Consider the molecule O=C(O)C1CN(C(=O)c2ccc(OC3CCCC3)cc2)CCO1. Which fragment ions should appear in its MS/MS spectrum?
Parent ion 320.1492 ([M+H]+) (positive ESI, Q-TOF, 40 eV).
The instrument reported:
(93.0337,7) C6H5O+,(121.0287,100) C7H5O2+
Ion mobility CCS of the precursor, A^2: 180.2
